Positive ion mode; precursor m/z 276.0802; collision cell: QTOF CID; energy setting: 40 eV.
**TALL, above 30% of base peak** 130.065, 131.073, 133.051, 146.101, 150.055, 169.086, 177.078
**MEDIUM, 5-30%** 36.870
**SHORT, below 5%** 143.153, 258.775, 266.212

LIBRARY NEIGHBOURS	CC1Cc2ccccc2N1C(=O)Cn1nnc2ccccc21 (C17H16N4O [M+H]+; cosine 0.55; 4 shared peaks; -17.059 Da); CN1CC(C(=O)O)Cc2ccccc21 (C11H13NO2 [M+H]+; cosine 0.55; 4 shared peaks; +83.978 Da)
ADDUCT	[M+H]+
CANDIDATE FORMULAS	C13H13N3O2S (+0.3 ppm), C7H19Cl2N5S (-3.3 ppm), C8H13F4N3OS (+5.0 ppm), C6H16ClFN5O2P (+5.5 ppm); 33 CHNOPSFCl formulas within 10 ppm
FORMULA	C13H13N3O2S
RDBE	9
SMILES	O=C(O)c1cccc2c1CCCN2Cc1cnns1
NAME	1-[(1,2,3-thiadiazol-5-yl)methyl]-1,2,3,4-tetrahydroquinoline-5-carboxylic acid
